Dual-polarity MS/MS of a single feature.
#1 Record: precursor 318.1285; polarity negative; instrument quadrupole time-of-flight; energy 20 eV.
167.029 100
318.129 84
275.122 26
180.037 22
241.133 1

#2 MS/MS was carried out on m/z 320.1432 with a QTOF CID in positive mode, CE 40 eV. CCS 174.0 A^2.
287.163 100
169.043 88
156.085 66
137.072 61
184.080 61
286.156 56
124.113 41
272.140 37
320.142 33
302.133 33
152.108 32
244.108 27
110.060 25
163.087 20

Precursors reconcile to 319.1358 from 318.1285 as [M-H]-; 319.1359 from 320.1432 as [M+H]+.
Which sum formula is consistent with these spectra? C16H21N3O2S. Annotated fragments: from the [M-H]- precursor, 275.122 C15H19N2OS-; 180.037 C8H8N2OS-; 167.029 C7H7N2OS-. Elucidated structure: O=C1NC2CCCCC2CC1Sc1nc(O)cc(C2CC2)n1.
